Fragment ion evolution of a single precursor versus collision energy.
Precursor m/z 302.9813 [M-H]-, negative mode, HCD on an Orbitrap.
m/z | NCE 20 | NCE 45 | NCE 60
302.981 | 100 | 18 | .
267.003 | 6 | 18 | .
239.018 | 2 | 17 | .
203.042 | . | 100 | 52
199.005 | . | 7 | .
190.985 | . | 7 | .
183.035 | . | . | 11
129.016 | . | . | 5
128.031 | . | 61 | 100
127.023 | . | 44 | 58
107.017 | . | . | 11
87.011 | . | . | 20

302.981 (C11H6ClF2N2O2S-) is most intense at low collision energy but is overtaken by 128.031 (C6H4F2N-) at high collision energy.
Question: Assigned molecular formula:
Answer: C11H7ClF2N2O2S
Question: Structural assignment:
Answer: O=S(=O)(Nc1ccc(F)c(F)c1)c1cccnc1Cl
